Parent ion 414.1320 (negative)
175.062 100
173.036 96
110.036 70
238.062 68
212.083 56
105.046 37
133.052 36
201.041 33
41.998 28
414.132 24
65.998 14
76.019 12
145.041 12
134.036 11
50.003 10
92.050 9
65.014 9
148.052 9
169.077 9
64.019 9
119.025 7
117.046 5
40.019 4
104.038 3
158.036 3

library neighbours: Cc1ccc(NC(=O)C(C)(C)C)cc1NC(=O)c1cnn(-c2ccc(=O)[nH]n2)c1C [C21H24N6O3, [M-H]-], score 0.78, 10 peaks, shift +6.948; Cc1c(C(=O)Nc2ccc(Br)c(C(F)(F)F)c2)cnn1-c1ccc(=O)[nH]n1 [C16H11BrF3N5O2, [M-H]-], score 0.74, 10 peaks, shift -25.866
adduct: [M-H]-
formula: C21H17N7O3
precursor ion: C21H16N7O3-
diagnostic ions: 41.998 = cyanate
smiles: Cc1c(C(=O)Nc2cccc(C(=O)Nc3ccncc3)c2)cnn1-c1ccc(=O)[nH]n1
instrument: Orbitrap ID-X, MSn scans merged into one pseudo-MS2
collision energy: stepped or merged NCE 20/30/40/60
